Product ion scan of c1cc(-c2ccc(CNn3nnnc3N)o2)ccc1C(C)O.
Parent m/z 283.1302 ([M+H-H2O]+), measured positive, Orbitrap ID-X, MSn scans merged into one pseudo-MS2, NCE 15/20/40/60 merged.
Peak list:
* picco 79.0177: 4
* picco 103.0541: 8
* picco 115.0541: 15
* picco 128.0619: 28
* picco 129.0697: 11
* picco 131.0490: 8
* picco 141.0697: 11
* picco 152.0619: 5
* picco 153.0697: 12
* picco 154.0775: 6
* picco 155.0602: 6
* picco 155.0853: 7
* picco 156.0567: 8
* picco 157.0646: 14
* picco 183.0803: 79
* picco 184.0882: 100
